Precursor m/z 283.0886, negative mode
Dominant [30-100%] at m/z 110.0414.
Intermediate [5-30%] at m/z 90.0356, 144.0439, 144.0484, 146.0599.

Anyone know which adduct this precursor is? [M-H]-. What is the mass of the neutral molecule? 284.0961. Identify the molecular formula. C16H13FN2O2. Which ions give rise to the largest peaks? 146.0599 C9H8NO-, 144.0439 C9H6NO-, 110.0414 C6H5FN-. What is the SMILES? O=C1CC(C(=O)Nc2ccccc2F)c2ccccc2N1. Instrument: Bruker timsTOF Pro 2. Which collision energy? 60 eV. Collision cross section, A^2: 164.6.
